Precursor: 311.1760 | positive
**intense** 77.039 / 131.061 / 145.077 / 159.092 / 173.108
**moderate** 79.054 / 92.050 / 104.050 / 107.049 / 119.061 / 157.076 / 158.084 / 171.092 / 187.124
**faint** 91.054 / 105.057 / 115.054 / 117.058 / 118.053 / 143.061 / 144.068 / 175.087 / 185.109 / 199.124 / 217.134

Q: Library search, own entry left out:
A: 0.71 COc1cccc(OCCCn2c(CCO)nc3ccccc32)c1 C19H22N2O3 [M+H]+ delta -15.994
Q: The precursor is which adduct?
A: [M+H]+
Q: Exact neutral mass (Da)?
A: 310.1681
Q: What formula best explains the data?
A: C19H22N2O2
Q: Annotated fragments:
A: 187.124 C12H15N2+, 173.108 C11H13N2+, 171.092 C11H11N2+, 159.092 C10H11N2+, 145.077 C9H9N2+, 131.061 C8H7N2+, 107.049 C7H7O+, 77.039 C6H5+
Q: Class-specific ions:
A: 77.039 = phenyl
Q: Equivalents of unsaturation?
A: 10
Q: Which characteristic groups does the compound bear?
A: alcohol, benzene ring, imidazole
Q: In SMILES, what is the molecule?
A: OCCCc1nc2ccccc2n1CCCOc1ccccc1
Q: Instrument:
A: Bruker timsTOF Pro 2
Q: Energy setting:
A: 60 eV
Q: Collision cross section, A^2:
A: 171.0
